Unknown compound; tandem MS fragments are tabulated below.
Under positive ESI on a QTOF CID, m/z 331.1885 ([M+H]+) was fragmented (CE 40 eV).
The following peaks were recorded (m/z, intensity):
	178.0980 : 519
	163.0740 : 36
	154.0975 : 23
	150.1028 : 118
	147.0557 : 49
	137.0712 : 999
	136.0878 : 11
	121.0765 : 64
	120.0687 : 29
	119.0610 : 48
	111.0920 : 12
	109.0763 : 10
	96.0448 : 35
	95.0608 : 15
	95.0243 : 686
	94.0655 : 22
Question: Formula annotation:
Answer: C16H22N6O2
Question: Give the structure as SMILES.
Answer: CCCn1cc(C(=O)NC2CC(=O)N(C)C2c2ccnn2C)cn1
